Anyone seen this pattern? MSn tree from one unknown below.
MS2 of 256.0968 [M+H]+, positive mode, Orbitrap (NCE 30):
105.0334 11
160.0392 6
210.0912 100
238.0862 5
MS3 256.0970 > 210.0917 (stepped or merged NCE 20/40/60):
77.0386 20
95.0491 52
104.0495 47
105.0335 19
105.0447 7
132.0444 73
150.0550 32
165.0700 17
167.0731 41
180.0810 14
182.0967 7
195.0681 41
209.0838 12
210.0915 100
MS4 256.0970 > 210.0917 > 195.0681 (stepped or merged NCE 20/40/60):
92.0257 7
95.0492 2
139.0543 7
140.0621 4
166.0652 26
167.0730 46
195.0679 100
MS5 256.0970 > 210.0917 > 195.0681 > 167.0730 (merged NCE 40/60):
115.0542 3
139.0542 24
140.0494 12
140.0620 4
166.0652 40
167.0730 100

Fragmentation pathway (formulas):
C15H14NO3+ -(CH2O2)-> C14H12NO+ -(CH3)-> C13H9NO+ -(CO)-> C12H9N+
Q: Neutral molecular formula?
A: C15H13NO3
Q: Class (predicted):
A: Benzophenones
Q: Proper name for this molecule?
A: Amfenac
Q: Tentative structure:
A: Nc1c(CC(=O)O)cccc1C(=O)c1ccccc1
